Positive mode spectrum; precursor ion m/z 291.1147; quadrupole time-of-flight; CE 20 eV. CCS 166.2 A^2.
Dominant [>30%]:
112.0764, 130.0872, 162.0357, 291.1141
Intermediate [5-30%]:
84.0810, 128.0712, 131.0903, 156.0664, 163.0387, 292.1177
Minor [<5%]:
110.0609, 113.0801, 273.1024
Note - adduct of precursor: [M+H]+
Determine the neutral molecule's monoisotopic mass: 290.1067
Parent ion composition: C15H16FN2O3+
Give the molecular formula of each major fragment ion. 273.1024 C15H14FN2O2+, 162.0357 C9H5FNO+, 156.0664 C7H10NO3+, 130.0872 C6H12NO2+, 128.0712 C6H10NO2+, 112.0764 C6H10NO+, 84.0810 C5H10N+
Assignment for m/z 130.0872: C6H12NO2+
Which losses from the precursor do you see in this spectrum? H2O (water) to 273.1024
Diagnostic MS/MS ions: 84.0810 = tetrahydropyridinium (piperidine type)
Composition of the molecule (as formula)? C15H15FN2O3
Rings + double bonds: 9
Does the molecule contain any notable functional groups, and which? carboxylic acid; amide; benzene ring; indole; piperidine; aryl fluoride
Assigned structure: O=C(O)C1CCN(C(=O)c2cc3c(F)cccc3[nH]2)CC1
